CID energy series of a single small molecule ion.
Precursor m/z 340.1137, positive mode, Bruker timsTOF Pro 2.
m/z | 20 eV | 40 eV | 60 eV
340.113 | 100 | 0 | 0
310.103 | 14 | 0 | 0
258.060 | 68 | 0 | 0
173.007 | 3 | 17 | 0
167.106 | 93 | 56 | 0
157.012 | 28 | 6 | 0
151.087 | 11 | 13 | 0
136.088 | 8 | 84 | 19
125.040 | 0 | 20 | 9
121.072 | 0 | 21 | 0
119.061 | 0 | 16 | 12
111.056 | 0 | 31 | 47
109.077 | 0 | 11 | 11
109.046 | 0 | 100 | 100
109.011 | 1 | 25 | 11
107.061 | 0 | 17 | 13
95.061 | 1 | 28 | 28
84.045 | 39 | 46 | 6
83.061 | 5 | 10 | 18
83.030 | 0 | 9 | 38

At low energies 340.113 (C15H19FN3O3S+) dominates the spectrum; 109.046 (C7H6F+) does so at high energies.
Adduct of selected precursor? [M+H]+. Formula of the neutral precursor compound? C15H18FN3O3S. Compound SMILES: Cc1cccc(S(=O)(=O)NC2CCOC2c2cnn(C)c2)c1F.
